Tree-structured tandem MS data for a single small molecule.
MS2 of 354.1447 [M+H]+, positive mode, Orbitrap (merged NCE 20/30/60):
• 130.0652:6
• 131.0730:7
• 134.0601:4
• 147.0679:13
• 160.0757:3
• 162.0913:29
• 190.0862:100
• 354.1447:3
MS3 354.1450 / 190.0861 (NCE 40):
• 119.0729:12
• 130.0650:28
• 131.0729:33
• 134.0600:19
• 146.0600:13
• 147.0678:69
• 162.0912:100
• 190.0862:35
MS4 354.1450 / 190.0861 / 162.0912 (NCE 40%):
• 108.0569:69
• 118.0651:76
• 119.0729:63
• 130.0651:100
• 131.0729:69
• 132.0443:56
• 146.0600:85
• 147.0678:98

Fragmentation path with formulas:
C19H20N3O4+, minus C8H8N2O2 gives C11H12NO2+, minus CO gives C10H12NO+
Formula: C19H19N3O4
Smiles: C1(NC(=O)c2cccc(C(N)=O)c2)CC(=O)N(c2cccc(OC)c2)C1
